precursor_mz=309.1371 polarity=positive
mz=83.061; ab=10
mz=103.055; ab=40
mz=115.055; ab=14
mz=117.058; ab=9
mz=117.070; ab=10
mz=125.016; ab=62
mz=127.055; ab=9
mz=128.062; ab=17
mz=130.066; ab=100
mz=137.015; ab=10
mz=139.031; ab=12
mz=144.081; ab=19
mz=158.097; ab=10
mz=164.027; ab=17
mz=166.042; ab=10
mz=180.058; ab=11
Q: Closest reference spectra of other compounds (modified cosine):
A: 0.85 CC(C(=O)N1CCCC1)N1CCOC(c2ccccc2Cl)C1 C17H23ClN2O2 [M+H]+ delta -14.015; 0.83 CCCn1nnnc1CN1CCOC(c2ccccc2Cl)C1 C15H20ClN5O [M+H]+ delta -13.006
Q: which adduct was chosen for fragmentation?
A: [M+H]+
Q: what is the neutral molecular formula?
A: C16H21ClN2O2
Q: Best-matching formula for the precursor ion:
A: C16H22ClN2O2+
Q: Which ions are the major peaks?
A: 164.027 C9H7ClN+; 144.081 C10H10N+; 130.066 C9H8N+; 125.016 C7H6Cl+; 103.055 C8H7+
Q: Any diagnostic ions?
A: 125.016 = chlorobenzyl
Q: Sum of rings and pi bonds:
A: 7
Q: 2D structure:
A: CC(C(=O)NC1CC1)N1CCOC(c2ccccc2Cl)C1
Q: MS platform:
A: Bruker timsTOF Pro 2
Q: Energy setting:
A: 60 eV
Q: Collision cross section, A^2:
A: 172.7
